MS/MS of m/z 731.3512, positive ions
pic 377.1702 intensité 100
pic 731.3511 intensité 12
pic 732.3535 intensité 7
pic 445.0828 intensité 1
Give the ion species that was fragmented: [2M+Na]+. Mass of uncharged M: 354.1804. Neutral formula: C18H22N6O2. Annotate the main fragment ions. 377.1702 C18H22N6NaO2+. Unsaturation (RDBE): 11. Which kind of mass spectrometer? Bruker timsTOF Pro 2. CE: 20 eV. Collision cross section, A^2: 263.0.
